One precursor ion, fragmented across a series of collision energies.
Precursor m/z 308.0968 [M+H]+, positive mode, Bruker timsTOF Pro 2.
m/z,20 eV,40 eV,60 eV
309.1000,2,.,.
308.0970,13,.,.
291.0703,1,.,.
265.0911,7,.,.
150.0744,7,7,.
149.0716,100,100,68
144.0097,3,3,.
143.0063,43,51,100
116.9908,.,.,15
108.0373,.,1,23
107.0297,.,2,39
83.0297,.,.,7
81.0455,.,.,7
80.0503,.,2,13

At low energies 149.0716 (C8H9N2O+) dominates the spectrum; 143.0063 (C7H5ClF+) does so at high energies.
FRAGMENTS: 149.0716 C8H9N2O+, 143.0063 C7H5ClF+, 108.0373 C7H5F+, 107.0297 C7H4F+
FORMULA: C15H15ClFN3O
SMILES: Cn1nc(C(=O)NCc2ccc(F)c(Cl)c2)cc1C1CC1
